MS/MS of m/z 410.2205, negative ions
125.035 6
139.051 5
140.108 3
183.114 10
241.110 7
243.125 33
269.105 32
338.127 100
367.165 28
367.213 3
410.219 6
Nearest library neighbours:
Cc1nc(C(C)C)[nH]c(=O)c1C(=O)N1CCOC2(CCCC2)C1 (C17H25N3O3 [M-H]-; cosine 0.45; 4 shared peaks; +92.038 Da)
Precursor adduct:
[M-H]-
Deduce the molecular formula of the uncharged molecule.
C22H29N5O3
Enter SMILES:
CCCC1(CCC)NC(=O)N(CC(=O)Nc2c(C)nn(-c3ccccc3)c2C)C1=O
Which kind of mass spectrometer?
Bruker timsTOF Pro 2
Collision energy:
40 eV
Collision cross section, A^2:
208.3
